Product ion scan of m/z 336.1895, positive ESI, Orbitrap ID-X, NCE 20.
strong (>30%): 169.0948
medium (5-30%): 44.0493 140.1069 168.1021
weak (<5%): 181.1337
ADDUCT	[M+H]+
NEUTRAL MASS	335.1821
PRECURSOR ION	C15H25F3N3O2+
FRAGMENTS	169.0948 C6H12F3N2+, 168.1021 C9H14NO2+, 140.1069 C8H14NO+
FORMULA	C15H24F3N3O2
RDBE	4
GROUPS	amide, tertiary amine, piperazine, trifluoromethyl
SMILES	CC(NC(=O)C1CCCC1)C(=O)N1CCN(CC(F)(F)F)CC1
